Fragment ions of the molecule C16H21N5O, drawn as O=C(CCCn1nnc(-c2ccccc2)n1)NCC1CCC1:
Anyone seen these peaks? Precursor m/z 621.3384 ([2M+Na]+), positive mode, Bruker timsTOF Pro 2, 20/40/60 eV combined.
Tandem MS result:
* 135.066:7
* 163.097:6
* 189.100:2
* 294.158:36
* 322.164:100 (C16H21N5NaO+)
